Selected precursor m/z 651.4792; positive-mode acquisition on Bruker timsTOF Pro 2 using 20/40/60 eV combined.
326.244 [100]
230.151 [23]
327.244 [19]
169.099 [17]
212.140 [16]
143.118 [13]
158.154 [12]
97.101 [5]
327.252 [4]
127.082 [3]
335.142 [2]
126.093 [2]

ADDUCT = [2M+H]+
NEUTRAL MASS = 325.2365
FORMULA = C17H31N3O3
FRAGMENTS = 326.244 C17H32N3O3+, 230.151 C10H20N3O3+, 212.140 C10H18N3O2+, 169.099 C8H13N2O2+, 143.118 C7H15N2O+
GROUPS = amide; urea; piperidine
SMILES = CC(=O)N1CCC(NC(=O)NCCOC2CCCCC2C)CC1
